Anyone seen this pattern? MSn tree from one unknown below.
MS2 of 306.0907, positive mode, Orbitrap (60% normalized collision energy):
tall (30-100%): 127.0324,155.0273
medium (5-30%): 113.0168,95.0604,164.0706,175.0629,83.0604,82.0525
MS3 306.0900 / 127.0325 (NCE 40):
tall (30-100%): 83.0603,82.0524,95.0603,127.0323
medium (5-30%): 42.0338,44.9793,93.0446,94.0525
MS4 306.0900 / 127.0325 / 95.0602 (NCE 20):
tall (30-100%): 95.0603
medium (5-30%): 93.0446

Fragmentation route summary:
C14H16N3O3S+, minus C9H9NO3 gives C5H7N2S+, minus S gives C5H7N2+
Adduct:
[M+H]+
What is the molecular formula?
C14H15N3O3S
Give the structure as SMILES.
Cn1ccnc1SCC(=O)Nc1ccc2c(c1)OCCO2
